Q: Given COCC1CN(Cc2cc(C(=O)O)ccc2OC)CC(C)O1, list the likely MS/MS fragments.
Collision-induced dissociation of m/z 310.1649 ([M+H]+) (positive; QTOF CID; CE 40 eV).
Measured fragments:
S [30-100%]: 107.0496 [C7H7O+]	135.0444 [C8H7O2+]	165.0550 [C9H9O3+] | M [5-30%]: 77.0393 [C6H5+]	79.0549 [C6H7+]	91.0548 [C7H7+]	93.0704 [C7H9+]	163.0504 | W [0-5%]: 119.0496 [C8H7O+]	137.0600 [C8H9O2+]	147.0445 [C9H7O2+]
CCS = 173.1
